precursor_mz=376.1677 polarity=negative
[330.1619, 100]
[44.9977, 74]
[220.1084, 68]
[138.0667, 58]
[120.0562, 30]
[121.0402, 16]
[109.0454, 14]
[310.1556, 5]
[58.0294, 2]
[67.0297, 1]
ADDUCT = [M+HCOO]-
FORMULA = C18H22FN3O2
FRAGMENTS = 330.1619 C18H21FN3O2-, 220.1084 C11H14N3O2-, 138.0667 C6H8N3O-
SMILES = O=C(CCc1cnc[nH]1)N1CCC(O)(Cc2ccccc2F)CC1
INSTRUMENT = Orbitrap ID-X
COLLISION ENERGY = merged NCE 15/20/60
